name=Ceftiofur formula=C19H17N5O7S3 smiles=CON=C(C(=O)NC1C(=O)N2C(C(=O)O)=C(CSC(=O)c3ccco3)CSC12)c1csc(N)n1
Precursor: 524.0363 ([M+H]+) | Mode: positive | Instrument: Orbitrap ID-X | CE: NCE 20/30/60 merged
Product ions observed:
+++ (>30%): 125.004 [C4H3N3S+]	126.012 [C4H4N3S+]	166.031	197.050 [C7H9N4OS+]	210.021 [C9H8NO3S+]	241.039 | ++ (5-30%): 85.010 [C4H5S+]	95.013 [C5H3O2+]	97.010 [C5H5S+]	127.020 [C4H5N3S+]	140.999 [C4H3N3OS+]	152.017 [C7H6NOS+]	156.023 [C5H6N3OS+]	167.028 [C7H7N2OS+]	201.044	209.013 [C7H5N4O2S+]
